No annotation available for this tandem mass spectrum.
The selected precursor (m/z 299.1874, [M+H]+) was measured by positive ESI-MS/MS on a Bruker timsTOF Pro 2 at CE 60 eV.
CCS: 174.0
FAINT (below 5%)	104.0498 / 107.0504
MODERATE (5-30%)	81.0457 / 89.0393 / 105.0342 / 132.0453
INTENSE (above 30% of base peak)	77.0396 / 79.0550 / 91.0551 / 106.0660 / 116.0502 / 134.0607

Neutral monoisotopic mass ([M+H]+): 299.1874 - 1.0073 = 298.1801 Da
formula_candidates=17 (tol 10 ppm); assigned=C17H22N4O; error=+2.6 ppm; rdbe=9
Diagnostic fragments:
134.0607 C8H8NO+, loss of C9H15N3
116.0502 C8H6N+, loss of C9H17N3O
106.0660 C7H8N+, loss of C10H15N3O
91.0551 C7H7+, loss of C10H16N4O
77.0396 C6H5+, loss of C11H18N4O; phenyl
Annotated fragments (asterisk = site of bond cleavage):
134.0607 *C(=O)c1ccccc1NC
106.0660 *c1ccccc1NC
77.0396 *c1ccccc1*
Structure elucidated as C(=O)(NCc1ccn(C2CCCC2)n1)c1ccccc1NC; its formula is C17H22N4O.
